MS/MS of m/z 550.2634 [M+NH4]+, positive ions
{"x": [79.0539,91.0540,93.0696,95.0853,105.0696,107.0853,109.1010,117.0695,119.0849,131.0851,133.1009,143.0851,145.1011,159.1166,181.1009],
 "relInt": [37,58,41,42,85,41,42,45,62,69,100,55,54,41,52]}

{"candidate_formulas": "C16H37ClN10O6S (-2.1 ppm), C28H36O10 (-2.4 ppm), C27H43Cl2O4P (+3.7 ppm); 187 CHNOPSFCl formulas within 5 ppm", "formula": "C28H36O10", "fragments": "133.1009 C10H13+; 131.0851 C10H11+; 105.0696 C8H9+", "class": "Lipids and lipid-like molecules > Prenol lipids > Terpene lactones", "smiles": "C(=O)(O)CCC(=O)OCC1(C)C(OC(=O)CCC(=O)O)CCC2(C)C(C=CC3=CCOC3=O)C(=C)CCC12", "name": "Dehydroandrographolide succinate", "instrument": "Orbitrap ID-X", "collision_energy": "NCE 60%"}
